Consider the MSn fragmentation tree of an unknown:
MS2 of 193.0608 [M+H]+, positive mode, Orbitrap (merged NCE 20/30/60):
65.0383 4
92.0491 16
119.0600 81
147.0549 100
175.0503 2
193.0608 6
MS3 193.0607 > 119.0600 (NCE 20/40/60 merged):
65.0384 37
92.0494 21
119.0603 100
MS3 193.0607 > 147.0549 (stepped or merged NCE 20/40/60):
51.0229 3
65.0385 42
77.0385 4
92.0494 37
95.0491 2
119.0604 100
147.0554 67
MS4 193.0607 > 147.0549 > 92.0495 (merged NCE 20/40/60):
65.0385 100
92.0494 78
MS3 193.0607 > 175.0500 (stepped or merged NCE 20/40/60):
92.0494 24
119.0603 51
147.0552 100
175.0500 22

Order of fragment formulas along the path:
C9H9N2O3+ -(C2H2O3)-> C7H7N2+
C9H9N2O3+ -(CH2O2)-> C8H7N2O+ -(C2HNO)-> C6H6N+
C9H9N2O3+ -(H2O)-> C9H7N2O2+
1. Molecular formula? C9H8N2O3
2. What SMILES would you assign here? O=C(O)Cn1c(=O)[nH]c2ccccc21
